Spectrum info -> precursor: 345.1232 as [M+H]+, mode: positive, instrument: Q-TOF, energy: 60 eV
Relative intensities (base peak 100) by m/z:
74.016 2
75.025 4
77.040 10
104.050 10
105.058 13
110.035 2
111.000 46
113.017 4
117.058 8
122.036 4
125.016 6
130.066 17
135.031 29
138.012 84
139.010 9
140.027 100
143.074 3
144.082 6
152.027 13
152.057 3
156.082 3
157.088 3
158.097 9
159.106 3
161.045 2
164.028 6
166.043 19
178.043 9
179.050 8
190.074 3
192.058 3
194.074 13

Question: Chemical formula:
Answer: C16H17ClN6O
Question: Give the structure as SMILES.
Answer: O=c1nc(NC2CCN(c3ccc(Cl)cc3)CC2)[nH]c2[nH]ncc12
